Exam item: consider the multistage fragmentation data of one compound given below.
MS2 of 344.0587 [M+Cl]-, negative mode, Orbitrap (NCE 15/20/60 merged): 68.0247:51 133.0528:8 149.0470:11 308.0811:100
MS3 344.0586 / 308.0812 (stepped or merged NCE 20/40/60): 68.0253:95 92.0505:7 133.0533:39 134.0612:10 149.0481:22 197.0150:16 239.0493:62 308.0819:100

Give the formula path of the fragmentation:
C12H15ClN5O3S-, minus ClH gives C12H14N5O3S-
Question: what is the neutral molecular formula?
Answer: C12H15N5O3S
Question: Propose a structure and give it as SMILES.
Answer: CC(=O)Nc1ccc(S(=O)(=O)NCCn2cncn2)cc1
